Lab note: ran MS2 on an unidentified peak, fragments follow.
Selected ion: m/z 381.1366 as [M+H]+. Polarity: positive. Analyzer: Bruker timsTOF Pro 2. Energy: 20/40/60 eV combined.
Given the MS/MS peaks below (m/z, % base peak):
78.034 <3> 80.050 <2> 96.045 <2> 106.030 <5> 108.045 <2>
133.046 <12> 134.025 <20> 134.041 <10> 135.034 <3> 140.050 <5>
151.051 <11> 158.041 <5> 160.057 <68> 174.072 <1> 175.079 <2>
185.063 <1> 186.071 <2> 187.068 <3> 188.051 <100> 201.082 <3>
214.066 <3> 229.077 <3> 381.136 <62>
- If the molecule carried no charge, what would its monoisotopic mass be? 380.1285
- Precursor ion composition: C20H18FN4O3+
- Interpreted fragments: 188.051 C11H7FNO+, 160.057 C10H7FN+, 158.041 C10H5FN+
- Which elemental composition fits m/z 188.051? C11H7FNO+
- Anyone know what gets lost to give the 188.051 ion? C9H11N3O2
- Deduce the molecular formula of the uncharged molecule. C20H17FN4O3
- Rings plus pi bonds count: 14
- Predicted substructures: amide, benzene ring, pyridine, pyrrolidine, aryl fluoride
- Give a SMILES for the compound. Cc1nc2cc(F)ccc2cc1C(=O)N1CC2CC1C2c1ocnc1C(N)=O
